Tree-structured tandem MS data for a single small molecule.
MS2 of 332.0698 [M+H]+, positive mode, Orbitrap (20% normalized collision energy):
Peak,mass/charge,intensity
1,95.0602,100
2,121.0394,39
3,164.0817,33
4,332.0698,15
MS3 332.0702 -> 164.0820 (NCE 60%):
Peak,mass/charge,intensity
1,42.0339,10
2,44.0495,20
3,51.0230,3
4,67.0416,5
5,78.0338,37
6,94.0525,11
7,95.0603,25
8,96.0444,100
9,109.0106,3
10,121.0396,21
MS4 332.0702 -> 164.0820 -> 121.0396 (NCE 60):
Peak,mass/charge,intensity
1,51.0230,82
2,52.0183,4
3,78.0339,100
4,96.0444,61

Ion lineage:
C15H14N3O4S+ -(C7H4O3S)-> C8H10N3O+ -(C2H5N)-> C6H5N2O+
formula: C15H13N3O4S
smiles: CN1C(C(=O)Nc2ccccn2)=C(O)c2ccccc2S1(=O)=O
name: piroxicam
